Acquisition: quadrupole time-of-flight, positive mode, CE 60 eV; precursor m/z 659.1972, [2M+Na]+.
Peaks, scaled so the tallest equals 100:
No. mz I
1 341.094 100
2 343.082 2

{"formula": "C16H18N2O3S", "smiles": "COC(=O)C(C)NC(=O)c1ccc(NCc2ccsc2)cc1", "name": "methyl (2R)-2-[(4-{[(thiophen-3-yl)methyl]amino}phenyl)formamido]propanoate"}
